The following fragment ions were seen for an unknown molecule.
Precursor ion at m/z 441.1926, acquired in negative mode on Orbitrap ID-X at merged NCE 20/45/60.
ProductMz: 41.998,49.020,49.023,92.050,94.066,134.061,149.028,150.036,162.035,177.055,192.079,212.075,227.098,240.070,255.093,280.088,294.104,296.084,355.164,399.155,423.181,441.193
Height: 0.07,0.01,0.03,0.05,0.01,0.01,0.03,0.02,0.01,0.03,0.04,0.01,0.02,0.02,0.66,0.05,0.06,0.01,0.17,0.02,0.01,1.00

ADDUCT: [M-H]-
FORMULA: C23H27FN4O4
SMILES: Cc1[nH]c(C=C2C(=O)Nc3ccc(F)cc32)c(C)c1C(=O)NCC(O)CN1CCOCC1
